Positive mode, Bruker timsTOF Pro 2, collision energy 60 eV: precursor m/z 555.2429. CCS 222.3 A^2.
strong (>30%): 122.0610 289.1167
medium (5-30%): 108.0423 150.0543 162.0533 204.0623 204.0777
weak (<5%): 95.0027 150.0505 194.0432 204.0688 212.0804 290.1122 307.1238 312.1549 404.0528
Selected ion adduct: [2M+Na]+
Monoisotopic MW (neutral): 266.1267
Proposed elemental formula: C13H18N2O4
What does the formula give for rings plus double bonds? 6
Common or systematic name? 2-[4-(1,5-dimethyl-1H-pyrrole-2-carbonyl)morpholin-3-yl]acetic acid
Proposed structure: Cc1ccc(C(=O)N2CCOCC2CC(=O)O)n1C
